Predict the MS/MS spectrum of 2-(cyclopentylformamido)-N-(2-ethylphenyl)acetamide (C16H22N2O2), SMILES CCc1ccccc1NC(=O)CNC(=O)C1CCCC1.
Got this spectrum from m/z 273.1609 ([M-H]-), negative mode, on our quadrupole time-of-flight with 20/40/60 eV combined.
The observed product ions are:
[112.0770,20] = C6H10NO-
[120.0821,364] = C8H10N-
[152.0719,321] = C8H10NO2-
[159.0924,30] = C10H11N2-
[177.1036,588] = C10H13N2O-
[273.1611,999] = C16H21N2O2-
